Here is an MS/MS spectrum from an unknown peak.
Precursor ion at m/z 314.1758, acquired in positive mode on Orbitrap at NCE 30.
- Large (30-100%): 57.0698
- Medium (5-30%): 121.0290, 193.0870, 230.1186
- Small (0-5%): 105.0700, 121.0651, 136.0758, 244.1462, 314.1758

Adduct [M+H]+ -> M = 314.1758 - 1.0073 = 313.1685 Da
Entry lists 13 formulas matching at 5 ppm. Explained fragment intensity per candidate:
C12H23N7OS +0.1 ppm, 100%
C16H24FNO4 -1.3 ppm, 92%
C19H23NO3 +2.3 ppm, 100%
C9H21F2N7O3 +3.6 ppm, 87%
Candidate C19H23NO3 preferred (+2.3 ppm, RDBE 9); candidates such as C12H23N7OS achieve the same coverage only with more heteroatom kinds.
Fragment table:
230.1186 C14H16NO2+, loss of C5H8O
136.0758 C8H10NO+, loss of C11H14O2
121.0651 C8H9O+, loss of C11H15NO2
121.0290 C7H5O2+, loss of C12H19NO
57.0698 C4H9+, loss of C15H15NO3; butyl cation
Structural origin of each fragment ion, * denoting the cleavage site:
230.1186 *Nc1ccccc1OCCOc1ccccc1
136.0758 *CCOc1ccccc1N*
121.0651 *CCOc1ccccc1
57.0698 *C(C)(C)C
So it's CC(C)(C)C(=O)Nc1ccccc1OCCOc1ccccc1, which fits C19H23NO3.
